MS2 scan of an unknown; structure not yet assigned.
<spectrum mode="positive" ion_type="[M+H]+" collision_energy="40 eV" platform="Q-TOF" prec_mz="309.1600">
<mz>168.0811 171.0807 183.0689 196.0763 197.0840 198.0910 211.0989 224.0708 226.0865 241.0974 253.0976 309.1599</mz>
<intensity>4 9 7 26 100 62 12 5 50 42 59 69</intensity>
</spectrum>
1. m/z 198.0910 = C13H12NO+
2. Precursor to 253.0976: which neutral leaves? C4H8
3. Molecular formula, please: C19H20N2O2
4. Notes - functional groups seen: amide; benzene ring; pyridine
5. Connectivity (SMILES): O=C(NCCC1CC1)c1cncc(-c2ccc3c(c2)CCO3)c1
